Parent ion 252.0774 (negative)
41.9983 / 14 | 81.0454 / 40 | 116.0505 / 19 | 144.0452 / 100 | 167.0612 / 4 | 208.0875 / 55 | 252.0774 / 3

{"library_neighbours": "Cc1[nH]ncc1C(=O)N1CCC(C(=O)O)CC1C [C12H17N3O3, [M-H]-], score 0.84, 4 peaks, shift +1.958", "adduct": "[M-H]-", "formula": "C14H11N3O2", "precursor_ion": "C14H10N3O2-", "fragments": "208.0875 C13H10N3-; 144.0452 C9H6NO-; 81.0454 C4H5N2-", "smiles": "Cc1nccn1-c1cc(C(=O)O)c2ccccc2n1", "instrument": "Orbitrap ID-X, MSn scans merged into one pseudo-MS2", "collision_energy": "stepped or merged NCE 15/20/40/60"}
